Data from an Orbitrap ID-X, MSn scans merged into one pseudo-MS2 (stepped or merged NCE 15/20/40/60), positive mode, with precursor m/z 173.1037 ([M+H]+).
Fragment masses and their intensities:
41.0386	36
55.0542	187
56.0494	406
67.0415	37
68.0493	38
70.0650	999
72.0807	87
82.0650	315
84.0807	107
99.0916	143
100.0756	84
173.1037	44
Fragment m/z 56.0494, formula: C3H6N+
Which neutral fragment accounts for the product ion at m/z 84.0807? CH3N3O2
Top-ranked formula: C6H12N4O2
Suggested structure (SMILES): [N-]=[N+]=NCCCCC(N)C(=O)O
Proposed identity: azidonorleucine
